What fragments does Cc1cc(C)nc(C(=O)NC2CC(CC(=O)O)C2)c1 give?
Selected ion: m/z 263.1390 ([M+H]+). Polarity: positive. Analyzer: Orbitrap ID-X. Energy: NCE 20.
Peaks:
#1 71.0491[10] C4H7O+
#2 113.0598[4] C6H9O2+
#3 124.0757[16] C7H10NO+
#4 133.0761[30] C8H9N2+
#5 151.0867[23] C8H11N2O+
#6 152.0707[41]
#7 245.1288[40] C14H17N2O2+
#8 263.1392[100] C14H19N2O3+
